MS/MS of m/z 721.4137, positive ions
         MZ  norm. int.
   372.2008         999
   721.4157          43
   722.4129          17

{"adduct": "[2M+Na]+", "neutral_mass": "349.2114", "formula": "C17H27N5O3", "fragments": "372.2008 C17H27N5NaO3+", "instrument": "Bruker timsTOF Pro 2", "collision_energy": "20 eV", "ccs": "272.8"}
